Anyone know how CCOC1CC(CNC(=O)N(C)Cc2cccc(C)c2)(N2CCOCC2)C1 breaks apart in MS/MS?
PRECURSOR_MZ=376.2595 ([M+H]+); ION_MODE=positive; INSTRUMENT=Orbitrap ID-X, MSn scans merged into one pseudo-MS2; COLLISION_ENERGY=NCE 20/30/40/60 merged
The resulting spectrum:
        mz       Int. assignment
   51.0229        163      C4H3+
   53.0385        317      C4H5+
   55.0542        371      C4H7+
   79.0541        142      C6H7+
   80.0494        177     C5H6N+
   81.0334        253     C5H5O+
   83.0490        219     C5H7O+
   95.0490        166     C6H7O+
   98.0599        800    C5H8NO+
  105.0697        594      C8H9+
  126.0548        161
  241.1547       1000 C12H21N2O3+
